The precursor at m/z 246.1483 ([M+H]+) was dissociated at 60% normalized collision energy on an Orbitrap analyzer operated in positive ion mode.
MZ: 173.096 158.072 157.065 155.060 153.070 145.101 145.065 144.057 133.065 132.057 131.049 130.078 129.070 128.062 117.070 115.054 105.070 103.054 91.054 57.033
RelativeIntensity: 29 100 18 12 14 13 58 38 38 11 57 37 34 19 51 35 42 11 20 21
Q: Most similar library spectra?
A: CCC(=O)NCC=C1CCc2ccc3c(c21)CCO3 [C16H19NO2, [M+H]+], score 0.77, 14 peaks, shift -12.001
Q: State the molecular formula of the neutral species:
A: C15H19NO2
Q: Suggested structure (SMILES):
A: CCC(=O)NCC1CC1c1cccc2c1CCO2
Q: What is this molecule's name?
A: Tasimelteon
